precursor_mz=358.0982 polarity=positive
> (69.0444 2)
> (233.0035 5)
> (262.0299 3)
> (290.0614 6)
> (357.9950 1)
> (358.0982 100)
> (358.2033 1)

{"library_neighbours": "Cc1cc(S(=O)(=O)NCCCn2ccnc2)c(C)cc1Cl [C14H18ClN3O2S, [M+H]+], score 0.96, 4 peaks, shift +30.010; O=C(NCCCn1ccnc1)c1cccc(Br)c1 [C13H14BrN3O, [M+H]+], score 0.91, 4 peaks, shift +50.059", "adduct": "[M+H]+", "formula": "C15H20ClN3O3S", "fragments": "290.0614 C12H17ClNO3S+; 233.0035 C9H10ClO3S+", "rdbe": "7", "smiles": "CCCOc1cc(S(=O)(=O)NCCCn2ccnc2)ccc1Cl", "instrument": "Orbitrap ID-X", "collision_energy": "NCE 20"}
